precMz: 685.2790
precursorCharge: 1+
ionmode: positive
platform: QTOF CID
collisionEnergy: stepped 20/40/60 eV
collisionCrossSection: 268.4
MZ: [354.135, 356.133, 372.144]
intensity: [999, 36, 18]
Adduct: [2M+Na]+
Formula: C18H22ClN3O
Rdbe: 9
